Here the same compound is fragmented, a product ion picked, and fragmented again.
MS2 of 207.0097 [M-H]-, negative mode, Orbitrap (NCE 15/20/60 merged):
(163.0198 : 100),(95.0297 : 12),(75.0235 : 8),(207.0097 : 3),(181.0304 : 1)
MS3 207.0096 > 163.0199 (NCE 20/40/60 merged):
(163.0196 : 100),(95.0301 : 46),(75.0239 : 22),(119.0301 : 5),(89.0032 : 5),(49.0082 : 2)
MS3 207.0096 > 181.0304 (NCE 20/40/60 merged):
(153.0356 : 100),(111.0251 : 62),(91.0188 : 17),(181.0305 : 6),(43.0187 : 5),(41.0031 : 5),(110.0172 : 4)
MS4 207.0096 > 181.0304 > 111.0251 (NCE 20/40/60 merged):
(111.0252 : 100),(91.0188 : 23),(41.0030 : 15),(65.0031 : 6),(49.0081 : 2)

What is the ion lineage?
C10H4FO4- -(CO2)-> C9H4FO2-
{"formula": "C10H5FO4", "smiles": "O=C(O)c1cc(=O)c2ccc(F)cc2o1"}
